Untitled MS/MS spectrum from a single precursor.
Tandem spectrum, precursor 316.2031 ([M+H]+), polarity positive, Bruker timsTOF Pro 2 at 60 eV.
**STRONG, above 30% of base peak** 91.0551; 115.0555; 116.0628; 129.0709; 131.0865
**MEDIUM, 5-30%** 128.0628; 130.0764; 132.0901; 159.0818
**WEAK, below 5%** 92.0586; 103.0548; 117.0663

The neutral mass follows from [M+H]+ as 316.2031 - 1.0073 = 315.1958 Da.
Mass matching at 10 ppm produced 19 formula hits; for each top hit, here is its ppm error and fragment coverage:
C18H25N3O2 +3.6 ppm, 99%
C13H23F2N7 -7.9 ppm, 68%
C11H22FN9O +8.5 ppm, 68%
C23H25N -9.1 ppm, 87%
Alternative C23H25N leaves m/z 159.0818 unexplained; C18H25N3O2 annotates it as C11H11O+.
The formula C18H25N3O2 best accounts for the observed fragments, at +3.6 ppm and RDBE 8.
Formulas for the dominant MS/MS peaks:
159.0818 C11H11O+, loss of C7H15N3O
131.0865 C10H11+, loss of C8H15N3O2
129.0709 C10H9+, loss of C8H17N3O2
128.0628 C10H8+, loss of C8H18N3O2
116.0628 C9H8+, loss of C9H18N3O2
115.0555 C9H7+, loss of C9H19N3O2
103.0548 C8H7+, loss of C10H19N3O2
91.0551 C7H7+, loss of C11H19N3O2; benzyl/tropylium
Substructure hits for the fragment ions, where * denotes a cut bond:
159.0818 *C(=O)c1ccc(C)c2c1CCC2
131.0865 *c1ccc(C)c2c1CCC2
129.0709 *c1ccc(C)c2c1CCC2
116.0628 *c1ccc(*)c2c1CCC2
Annotated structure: 3-methyl-1-[1-(7-methyl-2,3-dihydro-1H-indene-4-carbonyl)piperidin-4-yl]urea (C18H25N3O2), CNC(=O)NC1CCN(C(=O)c2ccc(C)c3c2CCC3)CC1
